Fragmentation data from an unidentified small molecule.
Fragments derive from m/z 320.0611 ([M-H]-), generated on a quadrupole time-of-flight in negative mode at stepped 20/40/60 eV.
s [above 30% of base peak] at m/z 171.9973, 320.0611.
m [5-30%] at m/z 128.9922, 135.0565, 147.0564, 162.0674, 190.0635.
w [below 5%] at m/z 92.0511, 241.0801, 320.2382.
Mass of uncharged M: 321.0680
Precursor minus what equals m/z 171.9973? C8H8N2O
MolecularFormula: C15H13ClFN3O2
List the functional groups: amide, urea, benzene ring, aryl fluoride, aryl chloride
Report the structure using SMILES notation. NC(=O)Nc1ccc(CNC(=O)c2ccc(F)cc2Cl)cc1
Library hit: N-{[4-(carbamoylamino)phenyl]methyl}-2-chloro-4-fluorobenzamide
